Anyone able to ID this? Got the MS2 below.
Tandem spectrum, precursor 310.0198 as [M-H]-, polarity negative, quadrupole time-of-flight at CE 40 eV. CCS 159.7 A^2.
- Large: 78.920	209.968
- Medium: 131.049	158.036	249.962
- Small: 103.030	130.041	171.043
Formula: C12H14BrN3O2
Groups: amide, pyridine, aryl bromide
Smiles: Brc1c(NC(=O)COC(C)C)ncc2[nH]ccc12
